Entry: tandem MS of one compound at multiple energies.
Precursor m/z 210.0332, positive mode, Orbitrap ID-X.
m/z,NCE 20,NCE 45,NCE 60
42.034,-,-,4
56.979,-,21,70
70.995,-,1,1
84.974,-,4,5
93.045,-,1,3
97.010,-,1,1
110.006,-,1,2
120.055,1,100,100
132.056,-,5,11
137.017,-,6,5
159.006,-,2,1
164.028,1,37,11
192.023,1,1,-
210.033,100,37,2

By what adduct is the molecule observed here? [M+H]+
Main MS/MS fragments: 164.028 C7H6N3S+
Which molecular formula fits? C8H7N3O2S
Predicted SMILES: Cn1cc(-c2nc(C(=O)O)cs2)cn1
